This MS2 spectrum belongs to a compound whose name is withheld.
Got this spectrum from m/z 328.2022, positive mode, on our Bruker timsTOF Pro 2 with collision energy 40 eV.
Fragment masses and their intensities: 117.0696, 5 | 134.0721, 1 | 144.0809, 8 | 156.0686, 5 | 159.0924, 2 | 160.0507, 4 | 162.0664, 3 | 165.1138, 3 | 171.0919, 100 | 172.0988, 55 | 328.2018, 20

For [M+H]+ the neutral molecule weighs 328.2022 - 1.0073 = 327.1949.
Exam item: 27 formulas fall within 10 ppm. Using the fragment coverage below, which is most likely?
C19H25N3O2 +0.8 ppm, 100%
C9H23F2N9O2 +2.0 ppm, 63%
C17H30NO3P -4.3 ppm, 66%
C15H21N9 +9.0 ppm, 96%
The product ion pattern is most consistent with C19H25N3O2 (mass error +0.8 ppm, RDBE 9).
Formulas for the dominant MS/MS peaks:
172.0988 C11H12N2+, loss of C8H14NO2
171.0919 C11H11N2+, loss of C8H15NO2
156.0686 C10H8N2+, loss of C9H18NO2
144.0809 C10H10N+, loss of C9H16N2O2
117.0696 C9H9+, loss of C10H17N3O2
Matched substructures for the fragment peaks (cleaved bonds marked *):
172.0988 *Cc1ccc(-n2ccnc2)cc1C
171.0919 *Cc1ccc(-n2ccnc2)cc1C
156.0686 *c1ccc(-n2ccnc2)cc1C
Structure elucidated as Cc1cc(-n2ccnc2)ccc1CN1CCOC(C2CCCO2)C1; its formula is C19H25N3O2.
